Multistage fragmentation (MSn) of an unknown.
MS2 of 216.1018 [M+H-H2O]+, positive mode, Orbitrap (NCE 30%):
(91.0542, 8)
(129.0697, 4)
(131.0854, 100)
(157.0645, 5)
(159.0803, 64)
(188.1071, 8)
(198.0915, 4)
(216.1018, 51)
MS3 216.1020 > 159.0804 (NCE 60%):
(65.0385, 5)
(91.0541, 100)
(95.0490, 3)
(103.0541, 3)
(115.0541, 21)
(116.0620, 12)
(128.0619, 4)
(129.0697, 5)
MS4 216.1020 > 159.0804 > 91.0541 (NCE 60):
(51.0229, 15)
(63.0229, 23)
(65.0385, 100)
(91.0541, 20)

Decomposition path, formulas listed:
C13H14NO2+ -(C2H3NO)-> C11H11O+ -(C4H4O)-> C7H7+
{"formula": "C13H15NO3", "smiles": "CN1CCC(Cc2ccccc2)(C(=O)O)C1=O"}
